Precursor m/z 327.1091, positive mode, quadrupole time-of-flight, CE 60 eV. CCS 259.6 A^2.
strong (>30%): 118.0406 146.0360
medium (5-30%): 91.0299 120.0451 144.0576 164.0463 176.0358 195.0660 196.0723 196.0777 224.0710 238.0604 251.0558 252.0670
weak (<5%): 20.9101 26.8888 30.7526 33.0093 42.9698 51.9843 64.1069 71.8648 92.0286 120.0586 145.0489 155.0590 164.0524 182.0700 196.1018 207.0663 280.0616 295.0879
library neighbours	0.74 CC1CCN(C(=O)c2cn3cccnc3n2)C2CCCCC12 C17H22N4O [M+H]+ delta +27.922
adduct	[M+H]+
formula	C16H14N4O4
fragments	146.0360 C7H4N3O+; 120.0451 C7H6NO+; 118.0406 C6H4N3+
groups	ester, amide, methoxy, benzene ring, imidazole, pyrimidine
name	methyl 2-{imidazo[1,2-a]pyrimidine-2-amido}-5-methoxybenzoate
smiles	COC(=O)c1cc(OC)ccc1NC(=O)c1cn2cccnc2n1
